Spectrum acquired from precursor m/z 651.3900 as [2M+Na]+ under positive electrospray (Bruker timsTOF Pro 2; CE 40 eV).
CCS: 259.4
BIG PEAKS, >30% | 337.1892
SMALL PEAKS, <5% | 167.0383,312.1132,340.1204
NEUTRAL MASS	314.1994
FORMULA	C19H26N2O2
